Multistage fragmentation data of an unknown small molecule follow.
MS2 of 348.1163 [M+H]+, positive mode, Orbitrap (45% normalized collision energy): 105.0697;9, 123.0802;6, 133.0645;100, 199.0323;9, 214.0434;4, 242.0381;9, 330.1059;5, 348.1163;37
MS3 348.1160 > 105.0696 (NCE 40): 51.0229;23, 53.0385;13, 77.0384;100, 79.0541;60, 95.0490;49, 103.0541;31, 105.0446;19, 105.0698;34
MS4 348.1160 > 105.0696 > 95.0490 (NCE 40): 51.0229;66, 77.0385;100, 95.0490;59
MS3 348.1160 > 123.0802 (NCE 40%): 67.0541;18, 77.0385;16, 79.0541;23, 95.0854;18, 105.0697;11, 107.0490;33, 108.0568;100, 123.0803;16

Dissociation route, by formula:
C20H18N3OS+ -(C12H9N3OS)-> C8H9+
FORMULA: C20H17N3OS
SMILES: n12ccsc1nc(-c1cccc(NC(=O)c3ccc(C)c(C)c3)c1)c2
